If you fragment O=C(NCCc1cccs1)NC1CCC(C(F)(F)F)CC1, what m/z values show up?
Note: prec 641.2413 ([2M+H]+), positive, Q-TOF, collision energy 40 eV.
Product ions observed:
(111.0265 0.696) (113.0211 0.025) (128.0529 1.000) (130.0479 0.054) (321.1247 0.675)
